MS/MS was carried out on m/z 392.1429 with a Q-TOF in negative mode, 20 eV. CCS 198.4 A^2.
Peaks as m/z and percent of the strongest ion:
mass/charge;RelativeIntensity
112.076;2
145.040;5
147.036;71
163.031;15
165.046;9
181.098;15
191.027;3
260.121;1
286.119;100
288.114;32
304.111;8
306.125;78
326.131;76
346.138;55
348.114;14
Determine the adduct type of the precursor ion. [M+HCOO]-. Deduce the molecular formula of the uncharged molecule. C15H20F3N3O3. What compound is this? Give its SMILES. CC1CN(C(=O)NCc2ccncc2OCC(F)(F)F)CC(C)O1.
